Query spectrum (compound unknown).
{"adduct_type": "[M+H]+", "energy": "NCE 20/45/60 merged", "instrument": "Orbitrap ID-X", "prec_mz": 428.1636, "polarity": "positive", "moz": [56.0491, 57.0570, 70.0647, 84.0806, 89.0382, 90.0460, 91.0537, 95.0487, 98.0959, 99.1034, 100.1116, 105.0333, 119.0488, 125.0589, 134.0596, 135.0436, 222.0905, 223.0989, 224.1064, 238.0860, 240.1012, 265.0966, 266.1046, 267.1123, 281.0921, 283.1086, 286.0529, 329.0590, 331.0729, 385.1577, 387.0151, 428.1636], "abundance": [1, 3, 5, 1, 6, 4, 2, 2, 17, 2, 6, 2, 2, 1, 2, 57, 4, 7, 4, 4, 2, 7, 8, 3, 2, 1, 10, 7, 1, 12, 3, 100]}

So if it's [M+H]+, the molecule itself is 428.1636 - 1.0073 = 427.1563 Da.
Of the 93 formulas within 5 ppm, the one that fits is C22H25N3O4S (-0.6 ppm, RDBE 12).
Fragments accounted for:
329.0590 C16H13N2O4S+, loss of C6H13N
266.1046 C16H14N2O2+, loss of C6H12NO2S
265.0966 C16H13N2O2+, loss of C6H13NO2S
100.1116 C6H14N+, loss of C16H12N2O4S
98.0959 C6H12N+, loss of C16H14N2O4S
89.0382 C7H5+, loss of C15H21N3O4S
70.0647 C4H8N+, loss of C18H18N2O4S
Substructure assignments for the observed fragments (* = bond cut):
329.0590 *S(=O)(=O)c1cc(-c2nnc(-c3ccc(OC)cc3)o2)ccc1C
266.1046 *c1cc(-c2nnc(-c3ccc(OC)cc3)o2)ccc1C
265.0966 *c1cc(-c2nnc(-c3ccc(OC)cc3)o2)ccc1C
100.1116 *N1CCCCCC1
Confirmed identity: 1-{5-[5-(4-METHOXYPHENYL)-1,3,4-OXADIAZOL-2-YL]-2-METHYLBENZENESULFONYL}AZEPANE, C22H25N3O4S, COc1ccc(-c2nnc(-c3ccc(C)c(S(=O)(=O)N4CCCCCC4)c3)o2)cc1
